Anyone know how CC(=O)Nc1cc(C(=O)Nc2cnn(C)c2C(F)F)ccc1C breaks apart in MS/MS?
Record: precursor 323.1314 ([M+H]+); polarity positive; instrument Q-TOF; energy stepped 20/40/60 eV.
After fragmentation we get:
# s [above 30% of base peak]
148.076 176.071 [C10H10NO2+] 241.109 283.119 [C15H15N4O2+] 303.126 [C15H16FN4O2+]
# m [5-30%]
77.039 79.055 106.066 107.050
CCS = 249.0
